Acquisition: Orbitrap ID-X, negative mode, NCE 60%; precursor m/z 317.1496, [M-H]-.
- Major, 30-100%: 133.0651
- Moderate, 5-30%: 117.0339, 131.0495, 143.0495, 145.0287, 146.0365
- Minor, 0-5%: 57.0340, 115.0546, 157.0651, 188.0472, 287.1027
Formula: C17H22N2O4
Smiles: COc1ccccc1C1C(C(C)=O)=C(O)C(=O)N1CCN(C)C
